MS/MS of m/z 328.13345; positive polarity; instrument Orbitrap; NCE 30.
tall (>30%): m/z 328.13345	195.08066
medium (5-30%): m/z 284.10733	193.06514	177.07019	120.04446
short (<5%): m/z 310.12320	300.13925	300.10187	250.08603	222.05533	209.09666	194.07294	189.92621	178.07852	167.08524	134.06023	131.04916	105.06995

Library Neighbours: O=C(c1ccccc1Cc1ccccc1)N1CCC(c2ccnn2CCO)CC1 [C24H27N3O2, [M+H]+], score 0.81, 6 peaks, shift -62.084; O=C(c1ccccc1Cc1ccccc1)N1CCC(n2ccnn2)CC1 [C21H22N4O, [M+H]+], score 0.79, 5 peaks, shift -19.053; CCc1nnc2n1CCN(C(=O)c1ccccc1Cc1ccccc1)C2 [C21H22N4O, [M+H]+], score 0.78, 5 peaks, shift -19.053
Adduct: [M+H-H2O]+
Neutral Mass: 345.1365
Candidate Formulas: C22H19NO3 (+0.7 ppm), C14H20F5NO3 (+1.2 ppm), C12H28NO6PS (-2.2 ppm), C19H20FNO4 (-2.6 ppm), C12H26ClFN3O3P (-4.9 ppm); 32 CHNOPSFCl formulas within 5 ppm
Formula: C22H19NO3
Groups: amide, ketone, benzene ring
Smiles: CCOc1ccccc1NC(=O)c1ccccc1C(=O)c1ccccc1
Name: 2-benzoyl-N-(2-ethoxyphenyl)benzamide
